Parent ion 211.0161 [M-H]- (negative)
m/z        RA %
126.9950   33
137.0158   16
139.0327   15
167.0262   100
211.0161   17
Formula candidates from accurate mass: C5H10Cl2N4O (+1.0 ppm), C6H7F3N2OS (+1.2 ppm), C8H11ClF2S (-2.0 ppm), C9H9O4P (-2.2 ppm), C10H9ClO3 (-3.0 ppm); 6 CHNOPSFCl formulas within 5 ppm. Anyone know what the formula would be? C10H9ClO3. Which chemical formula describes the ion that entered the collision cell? C10H8ClO3-. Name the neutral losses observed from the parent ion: CO2 (carbon dioxide) to 167.0262. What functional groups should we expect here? carboxylic acid; benzene ring; aryl chloride. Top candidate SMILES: O=C(O)CC1OCc2cc(Cl)ccc21. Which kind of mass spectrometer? Orbitrap ID-X. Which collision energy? 20% (normalized).
